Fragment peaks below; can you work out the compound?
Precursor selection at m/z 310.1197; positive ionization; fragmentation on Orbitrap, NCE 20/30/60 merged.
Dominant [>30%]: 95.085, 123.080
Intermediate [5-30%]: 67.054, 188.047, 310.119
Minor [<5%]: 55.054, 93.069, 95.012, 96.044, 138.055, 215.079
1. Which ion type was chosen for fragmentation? [M+H]+
2. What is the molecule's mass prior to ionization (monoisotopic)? 309.1132
3. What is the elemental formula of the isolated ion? C16H21ClNO3+
4. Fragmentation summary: 123.080 C8H11O+; 95.085 C7H11+; 67.054 C5H7+
5. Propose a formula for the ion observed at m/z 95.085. C7H11+
6. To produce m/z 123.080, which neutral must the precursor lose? C8H10ClNO2
7. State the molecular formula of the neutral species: C16H20ClNO3
8. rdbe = 7
9. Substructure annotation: amide, methoxy, benzene ring, aryl chloride
10. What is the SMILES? COc1cc(NC(=O)C2CC3CCC2C3)c(OC)cc1Cl
